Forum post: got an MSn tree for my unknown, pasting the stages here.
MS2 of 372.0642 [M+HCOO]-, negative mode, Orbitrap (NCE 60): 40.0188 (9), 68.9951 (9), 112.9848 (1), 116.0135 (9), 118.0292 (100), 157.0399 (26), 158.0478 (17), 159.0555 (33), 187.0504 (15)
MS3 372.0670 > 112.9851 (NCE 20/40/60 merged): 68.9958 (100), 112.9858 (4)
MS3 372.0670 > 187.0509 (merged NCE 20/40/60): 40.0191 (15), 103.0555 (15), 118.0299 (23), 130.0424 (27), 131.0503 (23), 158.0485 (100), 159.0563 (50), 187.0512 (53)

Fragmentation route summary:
C17H14N3O5S- -(C7H7NO3S)-> C10H7N2O2-
What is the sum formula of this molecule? C16H13N3O3S. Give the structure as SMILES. O=C(NCc1ccsc1)c1cc(-c2ccc3c(c2)OCO3)n[nH]1.
